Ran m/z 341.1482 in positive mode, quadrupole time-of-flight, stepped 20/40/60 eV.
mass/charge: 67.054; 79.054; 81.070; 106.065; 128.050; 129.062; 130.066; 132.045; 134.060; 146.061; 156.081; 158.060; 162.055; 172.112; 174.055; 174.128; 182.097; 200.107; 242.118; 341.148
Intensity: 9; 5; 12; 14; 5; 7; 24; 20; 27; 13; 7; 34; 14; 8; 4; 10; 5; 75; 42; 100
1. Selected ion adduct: [M+H]+
2. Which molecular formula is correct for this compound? C17H19F3N2O2
3. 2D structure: O=C(CC(=O)N1CC2(CCCC2)c2ccccc21)NCC(F)(F)F
